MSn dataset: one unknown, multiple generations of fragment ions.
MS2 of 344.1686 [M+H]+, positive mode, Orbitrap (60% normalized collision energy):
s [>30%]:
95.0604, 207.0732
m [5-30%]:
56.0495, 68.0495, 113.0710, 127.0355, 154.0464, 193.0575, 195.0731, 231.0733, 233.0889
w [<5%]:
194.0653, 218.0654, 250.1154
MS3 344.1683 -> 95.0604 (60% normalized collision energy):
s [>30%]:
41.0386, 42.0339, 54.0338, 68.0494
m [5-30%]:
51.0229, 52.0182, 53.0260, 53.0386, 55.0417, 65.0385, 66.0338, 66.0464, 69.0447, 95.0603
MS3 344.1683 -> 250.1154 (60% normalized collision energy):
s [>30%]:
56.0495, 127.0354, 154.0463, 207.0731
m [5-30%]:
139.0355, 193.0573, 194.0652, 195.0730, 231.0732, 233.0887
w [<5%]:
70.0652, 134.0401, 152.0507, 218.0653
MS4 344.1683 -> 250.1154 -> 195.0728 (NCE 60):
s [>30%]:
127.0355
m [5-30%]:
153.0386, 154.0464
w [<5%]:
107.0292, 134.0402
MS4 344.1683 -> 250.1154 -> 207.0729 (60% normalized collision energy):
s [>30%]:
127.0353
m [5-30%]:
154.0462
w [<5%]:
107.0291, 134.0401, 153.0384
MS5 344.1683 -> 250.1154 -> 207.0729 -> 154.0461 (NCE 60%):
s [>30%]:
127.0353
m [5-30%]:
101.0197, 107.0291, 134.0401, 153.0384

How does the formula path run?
C18H20F2N5+ -(C13H13F2N3)-> C5H7N2+
C18H20F2N5+ -(C5H6N2)-> C13H14F2N3+ -(C3H5N)-> C10H9F2N2+
C18H20F2N5+ -(C5H6N2)-> C13H14F2N3+ -(C2H5N)-> C11H9F2N2+ -(C3H3N)-> C8H6F2N+
Q: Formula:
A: C18H19F2N5
Q: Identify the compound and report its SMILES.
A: C1(NCc2[nH]ncc2C)CCc2nc(-c3ccc(F)cc3F)cn2C1
